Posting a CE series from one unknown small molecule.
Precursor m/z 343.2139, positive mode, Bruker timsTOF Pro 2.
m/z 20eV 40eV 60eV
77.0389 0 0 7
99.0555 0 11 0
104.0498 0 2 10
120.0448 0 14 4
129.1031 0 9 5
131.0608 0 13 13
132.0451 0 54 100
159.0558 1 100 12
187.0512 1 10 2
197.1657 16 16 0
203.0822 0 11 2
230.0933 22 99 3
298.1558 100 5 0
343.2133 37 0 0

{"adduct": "[M+H]+", "fragments": "298.1558 C17H20N3O2+, 230.0933 C12H12N3O2+, 197.1657 C11H21N2O+, 187.0512 C10H7N2O2+, 159.0558 C9H7N2O+, 131.0608 C8H7N2+", "formula": "C19H26N4O2", "smiles": "CN(C)CCN(C(=O)Cn1ncc(=O)c2ccccc21)C1CCCC1"}
